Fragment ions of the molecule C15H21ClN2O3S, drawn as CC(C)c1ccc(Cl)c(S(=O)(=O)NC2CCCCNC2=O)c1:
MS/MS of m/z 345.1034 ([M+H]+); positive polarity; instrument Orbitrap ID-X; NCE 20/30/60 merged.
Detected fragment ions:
(56.0492 11) [C3H6N+],(82.0648 3) [C5H8N+],(84.0805 100) [C5H10N+],(91.0539 5) [C7H7+],(111.0915 17) [C6H11N2+],(115.0539 13) [C9H7+],(117.0696 10) [C9H9+],(118.0774 3) [C9H10+],(125.0150 9) [C7H6Cl+],(181.0526 5),(185.9901 8) [C8H7ClOS+],(191.0484 12) [C6H11N2O3S+],(201.0134 27) [C9H10ClOS+],(300.0822 6) [C14H19ClNO2S+],(327.0928 5) [C15H20ClN2O2S+],(345.1032 19) [C15H22ClN2O3S+]
